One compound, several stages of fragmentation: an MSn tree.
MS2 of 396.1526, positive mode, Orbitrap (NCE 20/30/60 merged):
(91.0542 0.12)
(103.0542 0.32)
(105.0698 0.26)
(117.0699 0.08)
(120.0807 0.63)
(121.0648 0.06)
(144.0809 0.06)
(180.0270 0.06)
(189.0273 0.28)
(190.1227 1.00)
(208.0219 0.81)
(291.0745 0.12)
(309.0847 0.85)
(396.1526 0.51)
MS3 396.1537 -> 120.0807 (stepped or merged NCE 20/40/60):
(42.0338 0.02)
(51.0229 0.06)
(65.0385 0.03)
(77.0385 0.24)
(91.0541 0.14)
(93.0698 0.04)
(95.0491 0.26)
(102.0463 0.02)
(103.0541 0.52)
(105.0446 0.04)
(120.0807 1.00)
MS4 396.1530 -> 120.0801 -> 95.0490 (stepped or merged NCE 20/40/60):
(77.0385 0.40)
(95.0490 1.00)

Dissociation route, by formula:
C19H21F3N3O3+ -(C11H11F3N2O3)-> C8H10N+
Q: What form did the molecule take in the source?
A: [M+H]+
Q: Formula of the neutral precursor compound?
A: C19H20F3N3O3
Q: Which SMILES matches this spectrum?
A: O=C(NC(CN1CCOCC1)c1ccccc1)c1cc(C(F)(F)F)c[nH]c1=O
